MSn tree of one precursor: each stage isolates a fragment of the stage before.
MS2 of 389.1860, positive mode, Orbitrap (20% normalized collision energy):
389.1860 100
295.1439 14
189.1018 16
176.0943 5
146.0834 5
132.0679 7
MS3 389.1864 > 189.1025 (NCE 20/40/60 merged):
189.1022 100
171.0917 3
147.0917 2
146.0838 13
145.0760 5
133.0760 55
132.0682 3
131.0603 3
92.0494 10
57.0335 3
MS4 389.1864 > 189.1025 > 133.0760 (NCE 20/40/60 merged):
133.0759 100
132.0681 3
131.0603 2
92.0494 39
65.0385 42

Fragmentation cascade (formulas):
C24H25N2O3+ -(C13H12O2)-> C11H13N2O+ -(C3H4O)-> C8H9N2+
adduct	[M+H]+
formula	C24H24N2O3
smiles	Cc1ccc(OCC(O)Cn2c(COc3ccccc3)nc3ccccc32)cc1
